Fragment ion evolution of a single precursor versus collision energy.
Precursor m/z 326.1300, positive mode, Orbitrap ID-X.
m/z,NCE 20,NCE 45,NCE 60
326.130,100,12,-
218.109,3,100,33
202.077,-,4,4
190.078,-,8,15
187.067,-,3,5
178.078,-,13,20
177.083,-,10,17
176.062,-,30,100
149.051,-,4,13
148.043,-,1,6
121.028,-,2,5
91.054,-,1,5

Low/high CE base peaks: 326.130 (C18H17FN3O2+) / 176.062 (C9H7FN3+).
How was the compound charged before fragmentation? [M+H]+
Assign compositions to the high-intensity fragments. 218.109 C12H13FN3+; 190.078 C10H9FN3+; 178.078 C9H9FN3+; 176.062 C9H7FN3+; 149.051 C8H6FN2+
Which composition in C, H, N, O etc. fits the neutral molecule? C18H16FN3O2
Please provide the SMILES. CN(CC1COc2ccccc2O1)c1ncnc2ccc(F)cc12
